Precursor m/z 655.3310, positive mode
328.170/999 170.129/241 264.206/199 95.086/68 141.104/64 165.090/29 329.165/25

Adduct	[2M+H]+
Formula	C15H25N3O3S
Fragments	170.129 C8H16N3O+, 141.104 C7H13N2O+, 95.086 C7H11+
Groups	sulfonamide, urea, piperidine
Smiles	O=C1NCCN1C1CCCN(S(=O)(=O)C2CC3CCCC32)C1
Instrument	Bruker timsTOF Pro 2
Collision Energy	stepped 20/40/60 eV
Ccs	241.5
